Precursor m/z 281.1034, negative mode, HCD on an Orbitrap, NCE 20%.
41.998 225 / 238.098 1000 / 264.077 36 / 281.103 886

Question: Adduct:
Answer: [M-H]-
Question: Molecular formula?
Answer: C15H14N4O2
Question: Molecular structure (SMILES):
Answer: CC(=C1C(=O)Nc2ccc(NC(N)=O)cc21)c1ccc[nH]1
